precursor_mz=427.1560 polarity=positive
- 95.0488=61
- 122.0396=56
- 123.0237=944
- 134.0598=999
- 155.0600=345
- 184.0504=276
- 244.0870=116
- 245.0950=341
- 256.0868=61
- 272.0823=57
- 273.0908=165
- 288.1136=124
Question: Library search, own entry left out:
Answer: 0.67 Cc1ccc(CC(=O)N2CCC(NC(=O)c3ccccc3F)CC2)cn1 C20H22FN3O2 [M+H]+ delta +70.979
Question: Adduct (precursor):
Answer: [M+H]+
Question: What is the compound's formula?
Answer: C25H19FN4O2
Question: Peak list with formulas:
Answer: 288.1136 C18H14N3O+, 256.0868 C17H10N3+, 244.0870 C16H10N3+, 184.0504 C10H6N3O+, 155.0600 C10H7N2+, 134.0598 C8H8NO+, 123.0237 C7H4FO+, 95.0488 C6H7O+
Question: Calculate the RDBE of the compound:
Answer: 18
Question: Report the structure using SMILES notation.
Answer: COc1ccc(C2=NN(C(=O)c3ccccc3F)C(c3ccc4nccnc4c3)C2)cc1
Question: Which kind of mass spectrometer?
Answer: Orbitrap ID-X
Question: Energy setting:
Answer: NCE 60
